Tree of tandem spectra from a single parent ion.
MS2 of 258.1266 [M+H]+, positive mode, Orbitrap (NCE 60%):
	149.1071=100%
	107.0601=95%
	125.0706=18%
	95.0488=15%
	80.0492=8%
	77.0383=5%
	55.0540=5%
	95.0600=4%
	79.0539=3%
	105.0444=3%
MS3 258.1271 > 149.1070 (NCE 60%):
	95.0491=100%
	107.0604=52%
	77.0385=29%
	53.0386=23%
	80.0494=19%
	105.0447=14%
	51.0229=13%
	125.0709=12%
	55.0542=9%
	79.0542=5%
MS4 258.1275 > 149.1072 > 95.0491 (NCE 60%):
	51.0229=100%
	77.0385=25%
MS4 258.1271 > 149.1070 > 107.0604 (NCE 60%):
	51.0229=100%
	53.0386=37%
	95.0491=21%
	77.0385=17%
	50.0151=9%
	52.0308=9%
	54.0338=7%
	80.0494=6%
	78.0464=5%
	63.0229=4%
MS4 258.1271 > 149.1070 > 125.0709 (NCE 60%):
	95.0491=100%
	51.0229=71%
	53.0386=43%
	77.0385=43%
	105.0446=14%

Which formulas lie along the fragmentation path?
C11H20N3O2S+ -(C2H7NO2S)-> C9H13N2+ -(C3H6)-> C6H7N2+
1. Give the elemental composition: C11H19N3O2S
2. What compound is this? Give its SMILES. CCS(=O)(=O)NC(C)c1cc2n(n1)CCCC2
